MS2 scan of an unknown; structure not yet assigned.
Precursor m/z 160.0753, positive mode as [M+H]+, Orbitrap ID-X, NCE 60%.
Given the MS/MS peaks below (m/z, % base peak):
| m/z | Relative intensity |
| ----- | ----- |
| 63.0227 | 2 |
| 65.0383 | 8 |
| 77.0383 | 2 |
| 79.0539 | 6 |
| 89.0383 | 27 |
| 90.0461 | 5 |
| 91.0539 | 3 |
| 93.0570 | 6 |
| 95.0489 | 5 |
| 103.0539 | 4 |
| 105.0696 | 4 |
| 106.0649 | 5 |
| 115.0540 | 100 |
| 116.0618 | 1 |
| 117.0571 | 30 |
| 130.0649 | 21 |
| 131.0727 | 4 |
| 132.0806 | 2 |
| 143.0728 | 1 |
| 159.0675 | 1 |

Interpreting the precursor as [M+H]+ gives M = 160.0753 - 1.0073, i.e. 159.0680 Da.
C10H9NO (-2.5 ppm, RDBE 7) is the single formula within the 5 ppm limit.
Explained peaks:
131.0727 C9H9N+, loss of CHO
130.0649 C9H8N+, loss of formaldehyde (CH2O)
115.0540 C9H7+, loss of CH3NO
93.0570 C6H7N+, loss of C4H3O
79.0539 C6H7+, loss of C4H3NO
Matched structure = 3-(furan-2-yl)aniline, C10H9NO, Nc1cccc(-c2ccco2)c1
